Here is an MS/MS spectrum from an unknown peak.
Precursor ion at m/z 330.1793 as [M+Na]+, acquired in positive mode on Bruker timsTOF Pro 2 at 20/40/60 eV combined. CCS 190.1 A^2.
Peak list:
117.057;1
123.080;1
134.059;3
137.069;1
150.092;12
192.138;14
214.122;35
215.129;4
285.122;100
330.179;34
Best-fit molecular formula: C16H25N3O3
Which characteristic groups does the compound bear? amide, aniline nitrogen, urea, benzene ring
Structure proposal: CCCOc1cc(C)ccc1NC(C)C(=O)NC(=O)NCC
